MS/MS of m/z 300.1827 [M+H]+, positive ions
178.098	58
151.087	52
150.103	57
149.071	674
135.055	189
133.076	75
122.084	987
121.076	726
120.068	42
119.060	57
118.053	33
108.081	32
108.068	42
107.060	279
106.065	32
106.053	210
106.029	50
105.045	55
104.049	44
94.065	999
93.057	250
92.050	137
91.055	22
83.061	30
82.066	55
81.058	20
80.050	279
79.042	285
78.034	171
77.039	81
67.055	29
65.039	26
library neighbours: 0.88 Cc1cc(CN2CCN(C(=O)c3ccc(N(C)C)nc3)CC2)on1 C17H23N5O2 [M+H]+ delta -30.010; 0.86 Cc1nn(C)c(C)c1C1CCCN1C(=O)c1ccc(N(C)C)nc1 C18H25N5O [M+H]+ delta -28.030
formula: C16H21N5O
precursor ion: C16H22N5O+
fragments: 149.071 C8H9N2O+; 122.084 C7H10N2+; 121.076 C7H9N2+; 94.065 C6H8N+; 79.042 C5H5N+
smiles: CN(C)c1ccc(C(=O)N2CCCC2c2cnn(C)c2)cn1
instrument: Bruker timsTOF Pro 2
collision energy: 60 eV
ccs: 173.9
